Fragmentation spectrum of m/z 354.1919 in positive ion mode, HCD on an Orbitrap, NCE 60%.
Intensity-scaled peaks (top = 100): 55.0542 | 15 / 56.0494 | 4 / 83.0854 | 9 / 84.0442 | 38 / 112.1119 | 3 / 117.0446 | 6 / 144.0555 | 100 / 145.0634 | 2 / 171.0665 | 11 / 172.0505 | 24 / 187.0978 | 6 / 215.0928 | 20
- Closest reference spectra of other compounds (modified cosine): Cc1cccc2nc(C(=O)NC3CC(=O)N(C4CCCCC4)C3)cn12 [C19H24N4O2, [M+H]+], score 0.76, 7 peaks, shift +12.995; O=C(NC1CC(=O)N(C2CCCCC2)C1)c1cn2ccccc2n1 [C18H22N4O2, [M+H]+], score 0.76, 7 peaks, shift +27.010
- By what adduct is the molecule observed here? [M+H]+
- Assigned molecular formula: C19H23N5O2
- SMILES: C1CCCCC1N1CCC(NC(=O)c2ccnc(-c3ncc[nH]3)c2)C1=O
